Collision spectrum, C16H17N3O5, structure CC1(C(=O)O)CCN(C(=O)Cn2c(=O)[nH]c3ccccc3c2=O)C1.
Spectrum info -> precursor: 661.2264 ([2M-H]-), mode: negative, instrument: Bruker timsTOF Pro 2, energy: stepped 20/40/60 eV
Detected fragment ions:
128.0720:17[C6H10NO2-] 157.0420:5[C9H5N2O-] 201.0312:44[C10H5N2O3-] 330.1096:100[C16H16N3O5-]
